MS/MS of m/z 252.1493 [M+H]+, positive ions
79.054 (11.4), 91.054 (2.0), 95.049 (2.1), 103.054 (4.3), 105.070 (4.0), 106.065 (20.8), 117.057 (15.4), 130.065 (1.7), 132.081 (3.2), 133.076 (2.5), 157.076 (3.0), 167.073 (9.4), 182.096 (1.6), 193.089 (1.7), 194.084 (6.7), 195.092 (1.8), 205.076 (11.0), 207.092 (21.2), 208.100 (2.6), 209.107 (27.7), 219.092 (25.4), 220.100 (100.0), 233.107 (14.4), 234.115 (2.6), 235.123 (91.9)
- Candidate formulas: C6H15F2N9 (+0.7 ppm), C16H17N3 (-0.9 ppm), C8H21N5O2S (+1.7 ppm)
- Assigned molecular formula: C16H17N3
- Compound: (R)-1-(7-METHYL-1-PHENYL-1H-BENZO[D]IMIDAZOL-2-YL)ETHANAMINE
- Putative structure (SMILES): c1(C(C)N)nc2cccc(C)c2n1-c1ccccc1
- Instrument: Orbitrap ID-X
- Collision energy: NCE 60
